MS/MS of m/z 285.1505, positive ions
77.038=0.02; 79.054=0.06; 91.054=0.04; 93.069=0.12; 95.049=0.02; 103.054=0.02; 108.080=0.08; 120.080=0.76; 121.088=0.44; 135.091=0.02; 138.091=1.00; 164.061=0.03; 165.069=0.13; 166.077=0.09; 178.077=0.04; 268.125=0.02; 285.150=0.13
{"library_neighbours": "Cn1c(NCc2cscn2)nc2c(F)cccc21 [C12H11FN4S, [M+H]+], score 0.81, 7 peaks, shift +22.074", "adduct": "[M+H]+", "candidate_formulas": "C16H17FN4 (-1.8 ppm), C15H21FO4 (+2.9 ppm), C11H26ClN2O2P (+4.2 ppm), C15H24O3S (-4.9 ppm); 12 CHNOPSFCl formulas within 5 ppm", "formula": "C16H17FN4", "fragments": "178.077 C9H9FN3+; 166.077 C8H9FN3+; 164.061 C8H7FN3+; 108.080 C7H10N+; 91.054 C7H7+", "groups": "benzene ring, pyridine, imidazole, aryl fluoride", "smiles": "Cc1ccc(CNc2nc3ccc(F)cc3n2C)nc1C", "name": "N-[(5,6-dimethylpyridin-2-yl)methyl]-6-fluoro-1-methyl-1H-1,3-benzodiazol-2-amine", "instrument": "Orbitrap ID-X", "collision_energy": "NCE 45"}
